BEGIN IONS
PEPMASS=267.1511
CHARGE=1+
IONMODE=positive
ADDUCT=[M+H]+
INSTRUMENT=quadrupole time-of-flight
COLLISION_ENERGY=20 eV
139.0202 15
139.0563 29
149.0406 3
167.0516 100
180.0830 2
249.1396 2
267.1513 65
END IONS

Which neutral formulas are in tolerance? C16H23ClO (+0.3 ppm), C14H19FN2O2 (+2.9 ppm), C13H24ClFO2 (-4.0 ppm), C17H18N2O (+7.2 ppm); 13 CHNOPSFCl formulas within 10 ppm
What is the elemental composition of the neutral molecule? C14H19FN2O2
What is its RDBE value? 6
Functional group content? amide; primary amine; benzene ring; pyrrolidine; aryl fluoride
Which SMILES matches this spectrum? CCOc1c(F)cccc1C(=O)N1CCC(CN)C1
What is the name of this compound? 1-[1-(2-ethoxy-3-fluorobenzoyl)pyrrolidin-3-yl]methanamine
